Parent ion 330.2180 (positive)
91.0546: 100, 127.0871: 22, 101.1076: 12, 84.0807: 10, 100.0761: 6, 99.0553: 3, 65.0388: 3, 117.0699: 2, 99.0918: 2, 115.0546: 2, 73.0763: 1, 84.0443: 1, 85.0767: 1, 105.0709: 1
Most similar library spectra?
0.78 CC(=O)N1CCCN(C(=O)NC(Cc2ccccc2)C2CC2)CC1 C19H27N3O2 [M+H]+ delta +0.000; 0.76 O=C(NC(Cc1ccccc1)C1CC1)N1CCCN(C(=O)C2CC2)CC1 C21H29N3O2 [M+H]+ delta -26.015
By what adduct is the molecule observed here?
[M+H]+
Neutral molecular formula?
C19H27N3O2
Key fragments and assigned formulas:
127.0871 C6H11N2O+, 101.1076 C5H13N2+, 100.0761 C5H10NO+, 91.0546 C7H7+, 84.0807 C5H10N+
Substructure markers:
91.0546 = benzyl/tropylium
Structure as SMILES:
c1cccc(C(CCC=C)NC(=O)N2CCCN(C(C)=O)CC2)c1
Compound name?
4-acetyl-N-(1-phenylpent-4-en-1-yl)-1,4-diazepane-1-carboxamide
MS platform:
Bruker timsTOF Pro 2
Which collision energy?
60 eV
CCS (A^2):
174.9
